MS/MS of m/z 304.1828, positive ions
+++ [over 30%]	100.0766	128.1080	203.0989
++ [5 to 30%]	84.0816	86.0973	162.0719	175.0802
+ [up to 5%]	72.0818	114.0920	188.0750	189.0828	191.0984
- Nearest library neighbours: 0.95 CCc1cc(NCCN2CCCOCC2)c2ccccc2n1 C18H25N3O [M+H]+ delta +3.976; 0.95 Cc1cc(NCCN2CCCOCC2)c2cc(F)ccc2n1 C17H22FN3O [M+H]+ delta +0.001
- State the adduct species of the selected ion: [M+H]+
- Calculate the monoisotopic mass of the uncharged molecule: 303.1747
- Which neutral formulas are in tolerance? C17H22FN3O (+2.7 ppm), C7H23F2N9S (-3.3 ppm), C11H24F3N3O3 (-4.8 ppm), C12H25N5O2S (+8.7 ppm); 16 CHNOPSFCl formulas within 10 ppm
- What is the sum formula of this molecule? C17H22FN3O
- Assign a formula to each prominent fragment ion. 203.0989 C12H12FN2+, 128.1080 C7H14NO+, 100.0766 C5H10NO+, 86.0973 C5H12N+, 84.0816 C5H10N+
- Output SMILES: Cc1cc(NCCN2CCCOCC2)c2cccc(F)c2n1
- Instrument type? Bruker timsTOF Pro 2
- CE: 40 eV
- CCS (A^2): 169.7
